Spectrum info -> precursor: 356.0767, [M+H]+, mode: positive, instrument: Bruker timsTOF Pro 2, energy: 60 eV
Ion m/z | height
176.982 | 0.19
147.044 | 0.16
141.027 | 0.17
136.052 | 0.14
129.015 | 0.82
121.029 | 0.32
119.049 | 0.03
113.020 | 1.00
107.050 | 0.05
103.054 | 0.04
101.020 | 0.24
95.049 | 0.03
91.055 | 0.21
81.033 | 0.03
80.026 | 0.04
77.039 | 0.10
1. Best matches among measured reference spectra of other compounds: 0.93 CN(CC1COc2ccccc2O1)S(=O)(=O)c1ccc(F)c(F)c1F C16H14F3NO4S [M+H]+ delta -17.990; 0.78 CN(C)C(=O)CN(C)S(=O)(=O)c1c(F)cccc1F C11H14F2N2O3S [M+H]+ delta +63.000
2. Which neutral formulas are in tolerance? C16H15F2NO4S (+1.2 ppm), C11H11ClFN9O2 (-4.0 ppm), C10H16Cl2FN7O2 (-9.1 ppm); 110 CHNOPSFCl formulas within 10 ppm
3. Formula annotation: C16H15F2NO4S
4. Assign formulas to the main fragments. 176.982 C6H3F2O2S+; 147.044 C9H7O2+; 136.052 C8H8O2+; 121.029 C7H5O2+; 113.020 C6H3F2+; 107.050 C7H7O+; 91.055 C7H7+; 77.039 C6H5+
5. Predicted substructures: sulfonamide; benzene ring; aryl fluoride
6. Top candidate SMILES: CN(CC1COc2ccccc2O1)S(=O)(=O)c1ccc(F)cc1F
